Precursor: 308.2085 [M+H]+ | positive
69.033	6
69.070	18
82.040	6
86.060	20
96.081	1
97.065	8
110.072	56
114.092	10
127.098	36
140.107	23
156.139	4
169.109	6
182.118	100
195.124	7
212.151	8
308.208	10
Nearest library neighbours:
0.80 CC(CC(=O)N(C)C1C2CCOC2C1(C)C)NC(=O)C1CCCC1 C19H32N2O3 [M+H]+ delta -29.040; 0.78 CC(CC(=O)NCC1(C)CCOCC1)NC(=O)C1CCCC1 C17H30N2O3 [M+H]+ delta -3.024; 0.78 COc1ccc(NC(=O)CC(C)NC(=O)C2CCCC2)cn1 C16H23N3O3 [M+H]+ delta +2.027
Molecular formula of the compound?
C15H25N5O2
What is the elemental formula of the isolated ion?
C15H26N5O2+
Identify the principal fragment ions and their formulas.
182.118 C10H16NO2+, 140.107 C8H14NO+, 127.098 C5H11N4+, 110.072 C5H8N3+, 86.060 C4H8NO+
Which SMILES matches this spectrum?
CCC(NC(=O)CC(C)NC(=O)C1CCCC1)c1nnc[nH]1
MS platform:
Bruker timsTOF Pro 2
Which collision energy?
20/40/60 eV combined
Collision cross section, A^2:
176.8
